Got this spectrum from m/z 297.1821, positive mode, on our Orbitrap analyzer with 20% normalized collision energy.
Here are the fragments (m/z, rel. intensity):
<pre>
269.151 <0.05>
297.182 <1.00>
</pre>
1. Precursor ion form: [M+H]+
2. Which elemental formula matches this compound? C16H20N6
3. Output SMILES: CCN(CC)c1nc(Nc2ccccc2)c2cnn(C)c2n1
4. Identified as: N~6~,N~6~-diethyl-1-methyl-N~4~-phenyl-1H-pyrazolo(3,4-d)pyrimidine-4,6-diamine
